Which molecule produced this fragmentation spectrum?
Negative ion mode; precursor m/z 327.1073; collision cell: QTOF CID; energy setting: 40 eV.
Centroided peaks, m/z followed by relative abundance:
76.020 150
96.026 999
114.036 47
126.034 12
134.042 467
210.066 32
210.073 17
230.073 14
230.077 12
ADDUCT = [M-H]-
NEUTRAL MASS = 328.1136
PRECURSOR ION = C17H13F2N4O-
FRAGMENTS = 210.066 C12H8N3O-; 96.026 C5H3FN-; 76.020 C5H2N-
FORMULA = C17H14F2N4O
RDBE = 12
SMILES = O=C(NCCc1ccn(-c2ccc(F)cc2)n1)c1cncc(F)c1
